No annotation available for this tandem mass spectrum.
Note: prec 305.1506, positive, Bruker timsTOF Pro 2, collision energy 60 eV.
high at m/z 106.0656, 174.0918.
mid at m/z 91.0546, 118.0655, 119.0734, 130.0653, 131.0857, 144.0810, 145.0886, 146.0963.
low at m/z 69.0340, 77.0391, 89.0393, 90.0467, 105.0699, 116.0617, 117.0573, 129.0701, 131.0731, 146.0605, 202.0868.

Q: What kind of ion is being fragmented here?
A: [M+H]+
Q: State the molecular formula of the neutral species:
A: C16H20N2O4
Q: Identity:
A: 2-{2-[4-(2-oxopyrrolidin-1-yl)phenyl]acetamido}butanoic acid
Q: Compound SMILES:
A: CCC(NC(=O)Cc1ccc(N2CCCC2=O)cc1)C(=O)O
